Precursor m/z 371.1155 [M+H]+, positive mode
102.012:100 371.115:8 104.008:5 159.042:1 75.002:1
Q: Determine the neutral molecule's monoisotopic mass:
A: 370.1075
Q: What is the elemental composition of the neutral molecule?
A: C16H17F3N4OS
Q: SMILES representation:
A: O=C(NCC1(c2cccc(C(F)(F)F)c2)CCCC1)Nc1nncs1
Q: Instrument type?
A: Bruker timsTOF Pro 2
Q: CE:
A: 20/40/60 eV combined
Q: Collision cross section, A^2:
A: 175.3
